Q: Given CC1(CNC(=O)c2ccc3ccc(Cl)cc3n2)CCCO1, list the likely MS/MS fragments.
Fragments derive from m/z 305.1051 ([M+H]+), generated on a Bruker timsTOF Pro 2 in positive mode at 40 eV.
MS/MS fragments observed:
162.011 (100), 99.081 (13), 81.070 (9), 190.006 (8), 79.054 (4), 207.033 (4), 189.022 (3)
